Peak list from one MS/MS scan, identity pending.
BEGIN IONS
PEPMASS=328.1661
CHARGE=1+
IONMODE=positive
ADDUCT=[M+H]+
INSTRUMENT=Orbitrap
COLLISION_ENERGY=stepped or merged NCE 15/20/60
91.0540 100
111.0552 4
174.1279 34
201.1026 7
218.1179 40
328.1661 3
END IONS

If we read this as [M+H]+, the neutral should be 328.1661 - 1.0073 = 327.1588 Da.
We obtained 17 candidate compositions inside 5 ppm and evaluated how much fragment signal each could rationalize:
C18H21N3O3 +1.6 ppm, 100%
C15H22FN3O4 -1.9 ppm, 96%
C12H22N7O2P +4.8 ppm, 100%
Rather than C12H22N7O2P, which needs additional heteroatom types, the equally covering C18H21N3O3 is selected (+1.6 ppm, RDBE 10).
Fragment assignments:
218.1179 C13H16NO2+, loss of C5H6N2O
174.1279 C12H16N+, loss of C6H6N2O3
111.0552 C5H7N2O+, loss of C13H15NO2
91.0540 C7H7+, loss of C11H15N3O3; benzyl/tropylium
Fragment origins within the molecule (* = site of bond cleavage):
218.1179 *C1CCCN(C(=O)OCc2ccccc2)C1
111.0552 *Oc1ccnc(C)n1
91.0540 *Cc1ccccc1
It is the C18H21N3O3 compound drawn as c1cc(OC2CCCN(C(=O)OCc3ccccc3)C2)nc(C)n1.
